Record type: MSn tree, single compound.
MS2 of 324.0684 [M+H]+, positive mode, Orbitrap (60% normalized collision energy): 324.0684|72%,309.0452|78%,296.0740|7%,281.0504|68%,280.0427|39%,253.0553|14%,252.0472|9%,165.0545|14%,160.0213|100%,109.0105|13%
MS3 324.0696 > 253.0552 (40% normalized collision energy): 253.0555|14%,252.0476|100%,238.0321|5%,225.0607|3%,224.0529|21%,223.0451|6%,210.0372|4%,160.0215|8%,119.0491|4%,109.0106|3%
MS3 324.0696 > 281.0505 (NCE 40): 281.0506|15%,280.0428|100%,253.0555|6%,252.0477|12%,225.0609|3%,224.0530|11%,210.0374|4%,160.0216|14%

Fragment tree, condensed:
C18H14NO3S+ -(C2H3O)-> C16H11NO2S+
1. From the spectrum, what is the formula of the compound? C18H13NO3S
2. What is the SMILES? CCc1cc2c(=O)c(-c3nc4ccccc4s3)coc2cc1O
